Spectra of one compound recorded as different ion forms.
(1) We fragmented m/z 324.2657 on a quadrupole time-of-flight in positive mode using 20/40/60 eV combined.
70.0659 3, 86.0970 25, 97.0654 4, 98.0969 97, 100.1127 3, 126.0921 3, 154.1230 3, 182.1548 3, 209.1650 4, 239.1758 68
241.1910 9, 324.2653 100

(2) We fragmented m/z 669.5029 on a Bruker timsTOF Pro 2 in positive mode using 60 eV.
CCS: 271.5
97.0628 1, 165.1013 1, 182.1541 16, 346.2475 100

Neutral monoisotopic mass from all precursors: 323.2584 from 324.2657 as [M+H]+, 323.2568 from 669.5029 as [2M+Na]+.
FORMULA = C18H33N3O2
FRAGMENTS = from the [2M+Na]+ precursor, 346.2475 C18H33N3NaO2+, 182.1541 C11H20NO+
SMILES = CCN(CC(=O)NCC1(N2CCCCC2)CCOCC1)C1CC1
